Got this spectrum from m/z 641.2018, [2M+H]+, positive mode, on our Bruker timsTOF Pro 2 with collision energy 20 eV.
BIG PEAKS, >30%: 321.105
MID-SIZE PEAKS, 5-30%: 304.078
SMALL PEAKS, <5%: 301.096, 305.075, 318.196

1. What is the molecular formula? C16H14F2N2O3
2. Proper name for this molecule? 3-({[3-(difluoromethoxy)phenyl]formamido}methyl)benzamide
3. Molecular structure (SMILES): NC(=O)c1cccc(CNC(=O)c2cccc(OC(F)F)c2)c1
